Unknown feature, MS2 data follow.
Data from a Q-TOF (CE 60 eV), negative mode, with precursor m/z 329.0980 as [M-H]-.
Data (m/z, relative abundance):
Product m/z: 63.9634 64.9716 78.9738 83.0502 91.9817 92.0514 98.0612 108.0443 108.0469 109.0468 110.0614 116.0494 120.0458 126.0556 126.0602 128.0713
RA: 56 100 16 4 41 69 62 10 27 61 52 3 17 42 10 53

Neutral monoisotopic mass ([M-H]-): 329.0980 + 1.0073 = 330.1053 Da
Mass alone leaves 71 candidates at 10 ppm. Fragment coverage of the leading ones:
C14H19FN2O4S +1.0 ppm, 100%
C11H20F2N2O5S -2.5 ppm, 97%
C8H20FN6O3PS +4.1 ppm, 99%
Result: C14H19FN2O4S (+1.0 ppm, RDBE 6). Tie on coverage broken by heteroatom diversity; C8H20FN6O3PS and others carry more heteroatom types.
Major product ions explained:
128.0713 C6H10NO2-, loss of C8H8FNO2S
126.0556 C6H8NO2-, loss of C8H10FNO2S
120.0458 C7H6NO-, loss of C7H12FNO3S
110.0614 C6H8NO-, loss of C8H10FNO3S
109.0468 C7H6F-, loss of C7H12N2O4S
98.0612 C5H8NO-, loss of C9H10FNO3S
91.9817 CH2NO2S-, loss of C13H16FNO2
64.9716 HO2S-, loss of C14H17FN2O2
63.9634 O2S-, loss of C14H18FN2O2
Give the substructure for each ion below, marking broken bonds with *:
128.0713 *C1(C(N)=O)CCOCC1
126.0556 *C1(C(N)=O)CCOCC1
110.0614 *NCC1(*)CCOCC1
109.0468 *Cc1ccccc1F
Structure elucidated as NC(=O)C1(CNS(=O)(=O)Cc2ccccc2F)CCOCC1; its formula is C14H19FN2O4S.
